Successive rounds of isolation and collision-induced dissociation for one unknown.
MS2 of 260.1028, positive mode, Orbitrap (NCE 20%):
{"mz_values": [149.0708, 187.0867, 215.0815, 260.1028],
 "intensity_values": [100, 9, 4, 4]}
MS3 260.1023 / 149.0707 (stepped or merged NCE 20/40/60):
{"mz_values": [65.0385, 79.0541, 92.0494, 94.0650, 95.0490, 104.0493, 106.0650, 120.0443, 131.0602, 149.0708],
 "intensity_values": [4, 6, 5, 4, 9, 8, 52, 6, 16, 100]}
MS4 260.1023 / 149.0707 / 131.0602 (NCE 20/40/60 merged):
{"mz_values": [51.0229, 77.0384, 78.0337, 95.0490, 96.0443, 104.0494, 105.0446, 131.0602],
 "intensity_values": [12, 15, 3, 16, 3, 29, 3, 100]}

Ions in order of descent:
C13H14N3O3+, minus C5H5NO2 gives C8H9N2O+, minus H2O gives C8H7N2+
Determine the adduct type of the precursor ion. [M+H]+. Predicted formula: C13H13N3O3. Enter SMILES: Nc1cccc2c1CN(C1CCC(=O)NC1=O)C2=O. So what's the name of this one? Lenalidomide.
